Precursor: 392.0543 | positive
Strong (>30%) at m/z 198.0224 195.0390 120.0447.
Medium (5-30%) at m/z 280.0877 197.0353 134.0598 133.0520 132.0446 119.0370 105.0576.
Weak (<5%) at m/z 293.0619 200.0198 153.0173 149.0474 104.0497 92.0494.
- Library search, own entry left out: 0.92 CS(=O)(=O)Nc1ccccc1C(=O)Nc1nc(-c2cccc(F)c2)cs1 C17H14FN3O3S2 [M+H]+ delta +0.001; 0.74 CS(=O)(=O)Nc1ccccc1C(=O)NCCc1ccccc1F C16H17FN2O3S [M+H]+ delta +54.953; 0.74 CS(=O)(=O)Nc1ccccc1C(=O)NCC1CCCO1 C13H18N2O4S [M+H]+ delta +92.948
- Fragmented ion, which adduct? [M+H]+
- Determine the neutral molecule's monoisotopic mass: 391.0461
- Candidate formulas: C11H19ClF5NO2S2 (+1.1 ppm), C17H14FN3O3S2 (+2.5 ppm), C12H14F4NO7P (+6.7 ppm); 189 CHNOPSFCl formulas within 10 ppm
- Formula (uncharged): C17H14FN3O3S2
- Annotated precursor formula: C17H15FN3O3S2+
- Total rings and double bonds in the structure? 12
- Which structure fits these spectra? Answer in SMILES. c1ccc(NS(C)(=O)=O)c(C(=O)Nc2nc(-c3ccccc3F)cs2)c1
- Which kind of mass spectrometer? Bruker timsTOF Pro 2
- Energy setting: 40 eV
- Collision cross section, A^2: 183.2
